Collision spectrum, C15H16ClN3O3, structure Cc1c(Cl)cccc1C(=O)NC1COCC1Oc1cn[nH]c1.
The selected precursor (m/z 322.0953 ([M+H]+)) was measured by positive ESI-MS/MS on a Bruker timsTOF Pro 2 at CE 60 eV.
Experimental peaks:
strong (>30%): 125.016 [C7H6Cl+]
medium (5-30%): 89.039 [C7H5+] 90.046 [C7H6+] 99.000 153.011 [C8H6ClO+]
